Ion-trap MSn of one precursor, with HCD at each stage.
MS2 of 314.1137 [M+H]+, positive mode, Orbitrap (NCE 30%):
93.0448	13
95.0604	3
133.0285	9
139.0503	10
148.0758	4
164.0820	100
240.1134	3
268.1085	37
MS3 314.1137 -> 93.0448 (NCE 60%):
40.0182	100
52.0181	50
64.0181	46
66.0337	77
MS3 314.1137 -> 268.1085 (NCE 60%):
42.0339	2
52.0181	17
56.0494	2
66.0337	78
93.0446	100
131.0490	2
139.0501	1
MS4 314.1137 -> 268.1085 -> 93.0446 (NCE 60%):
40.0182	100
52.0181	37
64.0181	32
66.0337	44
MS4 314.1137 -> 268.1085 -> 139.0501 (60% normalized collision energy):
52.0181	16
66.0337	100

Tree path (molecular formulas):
C16H16N3O4+ -(C11H11NO4)-> C5H5N2+
C16H16N3O4+ -(CH2O2)-> C15H14N3O2+ -(C10H9NO2)-> C5H5N2+
{"formula": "C16H15N3O4", "name": "4-(6-methylpyrimidine-4-carbonyl)-2,3,4,5-tetrahydro-1,4-benzoxazepine-5-carboxylic acid", "smiles": "Cc1cc(C(=O)N2CCOc3ccccc3C2C(=O)O)ncn1"}
